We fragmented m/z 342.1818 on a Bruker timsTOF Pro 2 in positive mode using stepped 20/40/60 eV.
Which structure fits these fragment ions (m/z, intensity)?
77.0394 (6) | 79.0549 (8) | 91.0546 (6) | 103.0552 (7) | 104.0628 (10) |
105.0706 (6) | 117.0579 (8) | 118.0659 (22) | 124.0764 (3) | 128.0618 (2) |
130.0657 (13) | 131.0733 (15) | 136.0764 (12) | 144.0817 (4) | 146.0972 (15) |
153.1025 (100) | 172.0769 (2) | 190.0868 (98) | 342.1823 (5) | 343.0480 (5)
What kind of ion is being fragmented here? [M+H]+. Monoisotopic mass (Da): 341.1739. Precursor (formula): C19H24N3O3+. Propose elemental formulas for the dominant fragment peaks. 190.0868 C11H12NO2+; 153.1025 C8H13N2O+; 146.0972 C10H12N+; 136.0764 C8H10NO+; 131.0733 C9H9N+; 130.0657 C9H8N+; 118.0659 C8H8N+; 104.0628 C8H8+. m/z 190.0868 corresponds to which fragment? C11H12NO2+. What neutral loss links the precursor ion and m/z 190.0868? C8H12N2O. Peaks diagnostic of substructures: 77.0394 = phenyl. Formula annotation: C19H23N3O3. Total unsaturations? 10. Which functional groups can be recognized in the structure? secondary amine; carbamate; benzene ring. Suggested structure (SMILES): CC(NCc1noc2c1CCCC2)c1cccc(N2CCOC2=O)c1.
